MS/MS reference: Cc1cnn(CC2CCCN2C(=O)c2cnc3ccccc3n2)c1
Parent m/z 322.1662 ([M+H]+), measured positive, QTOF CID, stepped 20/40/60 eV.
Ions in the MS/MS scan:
102.034|21%
129.045|100%
143.061|2%
157.040|3%
212.118|2%
240.114|92%
322.167|17%
Collision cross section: 179.7
